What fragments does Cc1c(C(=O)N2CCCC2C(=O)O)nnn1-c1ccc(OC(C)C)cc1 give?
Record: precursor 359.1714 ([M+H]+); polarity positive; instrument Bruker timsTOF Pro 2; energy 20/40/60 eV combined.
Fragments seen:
118.0653   16
146.0604   50
174.0554   100
176.0702   16
192.0660   31
216.1028   18
313.1666   33 C17H21N4O2+
359.1723   34 C18H23N4O4+
